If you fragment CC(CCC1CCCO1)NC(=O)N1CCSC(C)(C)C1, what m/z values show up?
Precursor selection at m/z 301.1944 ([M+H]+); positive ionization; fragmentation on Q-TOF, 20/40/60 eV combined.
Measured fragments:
"Mass","RA"
"67.0548","0.04"
"71.0497","0.09"
"72.0812","0.23"
"81.0703","0.02"
"84.0813","0.02"
"87.0267","0.09"
"109.1020","0.06"
"115.0585","0.08"
"127.1127","0.14"
"128.0716","0.04"
"132.0852","1.00"
"134.0812","0.06"
"158.0643","0.04"
"170.1187","0.36"
"301.1955","0.24"
CCS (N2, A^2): 173.6
